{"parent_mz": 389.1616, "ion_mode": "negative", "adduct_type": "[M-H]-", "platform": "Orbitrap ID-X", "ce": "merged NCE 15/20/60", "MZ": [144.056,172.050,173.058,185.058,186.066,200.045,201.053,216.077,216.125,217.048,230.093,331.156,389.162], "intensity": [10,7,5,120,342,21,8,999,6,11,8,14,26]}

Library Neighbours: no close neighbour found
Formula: C22H22N4O3
Fragments: 216.077 C11H10N3O2-, 186.066 C10H8N3O-, 185.058 C10H7N3O-
Smiles: COCc1cc(=O)n(CC(=O)Nc2ccc3c(c2)CCC3)c(-c2ccncc2)n1
